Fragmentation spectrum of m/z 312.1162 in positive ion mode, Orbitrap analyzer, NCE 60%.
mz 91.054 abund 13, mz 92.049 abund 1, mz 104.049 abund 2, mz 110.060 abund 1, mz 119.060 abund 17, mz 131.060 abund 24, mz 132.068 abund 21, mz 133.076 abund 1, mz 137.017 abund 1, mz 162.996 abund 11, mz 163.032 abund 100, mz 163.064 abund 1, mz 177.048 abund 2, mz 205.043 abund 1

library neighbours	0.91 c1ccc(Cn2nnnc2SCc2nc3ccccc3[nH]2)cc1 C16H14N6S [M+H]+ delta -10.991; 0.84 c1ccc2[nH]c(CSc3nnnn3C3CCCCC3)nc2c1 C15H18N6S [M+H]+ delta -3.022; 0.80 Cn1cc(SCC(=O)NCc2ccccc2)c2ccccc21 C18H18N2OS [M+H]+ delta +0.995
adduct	[M+H]+
candidate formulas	C9H18F5N3OS (-0.5 ppm), C17H17N3OS (-1.0 ppm), C6H17ClF3N7O2 (+1.6 ppm), C11H19ClF5NO (+4.5 ppm), C14H18FN3O2S (-4.7 ppm); 19 CHNOPSFCl formulas within 5 ppm
formula	C17H17N3OS
diagnostic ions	91.054 = benzyl/tropylium
name	2-[(1H-benzimidazol-2-ylmethyl)sulfanyl]-N-benzylacetamide
smiles	O=C(CSCc1nc2ccccc2[nH]1)NCc1ccccc1
